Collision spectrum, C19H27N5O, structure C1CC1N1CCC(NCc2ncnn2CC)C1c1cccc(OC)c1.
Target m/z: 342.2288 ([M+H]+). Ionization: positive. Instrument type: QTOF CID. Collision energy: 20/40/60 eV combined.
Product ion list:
Intense (> 30 %): m/z 342.229, 216.139
Moderate (5–30 %): m/z 273.171, 188.107, 176.107, 98.072, 121.065, 245.165, 159.079, 91.055, 145.078, 174.091, 160.078, 144.057, 173.085, 175.099, 70.041, 201.115
Collision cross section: 183.6
